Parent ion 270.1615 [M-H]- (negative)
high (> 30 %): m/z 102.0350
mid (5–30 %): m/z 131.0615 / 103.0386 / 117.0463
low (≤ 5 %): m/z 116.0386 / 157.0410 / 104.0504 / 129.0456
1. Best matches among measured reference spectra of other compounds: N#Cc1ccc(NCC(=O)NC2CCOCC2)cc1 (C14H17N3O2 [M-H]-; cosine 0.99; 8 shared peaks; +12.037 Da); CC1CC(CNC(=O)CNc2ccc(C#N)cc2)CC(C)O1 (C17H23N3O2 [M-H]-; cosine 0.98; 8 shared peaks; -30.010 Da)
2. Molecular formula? C16H21N3O
3. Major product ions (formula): 131.0615 C8H7N2-, 117.0463 C7H5N2-, 102.0350 C7H4N-
4. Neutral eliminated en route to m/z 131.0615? C8H13NO
5. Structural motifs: amide; aniline nitrogen; nitrile; benzene ring
6. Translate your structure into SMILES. CC1CCCC(NC(=O)CNc2ccc(C#N)cc2)C1
7. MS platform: Bruker timsTOF Pro 2
8. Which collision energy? 40 eV
9. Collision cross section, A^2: 175.2
